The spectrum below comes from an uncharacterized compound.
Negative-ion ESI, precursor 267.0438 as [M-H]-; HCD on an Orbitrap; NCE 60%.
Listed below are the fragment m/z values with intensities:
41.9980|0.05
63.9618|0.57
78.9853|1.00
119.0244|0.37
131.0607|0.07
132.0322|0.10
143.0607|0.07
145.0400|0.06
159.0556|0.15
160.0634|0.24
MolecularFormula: C11H12N2O4S. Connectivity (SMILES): O=C(O)CCCC#Cc1cnc(S(C)(=O)=O)nc1. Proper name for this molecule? 6-(2-(Methylsulfonyl)pyrimidin-5-yl)hex-5-ynoic acid.
